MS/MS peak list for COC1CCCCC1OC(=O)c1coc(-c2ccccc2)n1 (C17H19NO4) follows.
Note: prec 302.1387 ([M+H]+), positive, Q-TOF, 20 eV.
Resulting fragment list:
TALL [30-100%] at m/z 81.070 [C6H9+] 113.097 [C7H13O+].
MEDIUM [5-30%] at m/z 190.050 [C10H8NO3+] 172.040 [C10H6NO2+] 79.054 [C6H7+].
SHORT [0-5%] at m/z 83.086 [C6H11+] 130.066 [C9H8N+].
CCS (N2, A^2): 163.5
